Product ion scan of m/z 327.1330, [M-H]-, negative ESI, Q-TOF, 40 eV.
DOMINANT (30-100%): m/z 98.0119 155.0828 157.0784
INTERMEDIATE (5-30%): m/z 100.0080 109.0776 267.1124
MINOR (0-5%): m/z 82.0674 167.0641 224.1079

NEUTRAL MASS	328.1399
FORMULA	C16H19F3N2O2
PRECURSOR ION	C16H18F3N2O2-
FRAGMENTS	155.0828 C7H11N2O2-, 109.0776 C6H9N2-, 98.0119 C3H2N2O2-
SMILES	CCC(C)C1NC(=O)N(CC(c2ccccc2)C(F)(F)F)C1=O
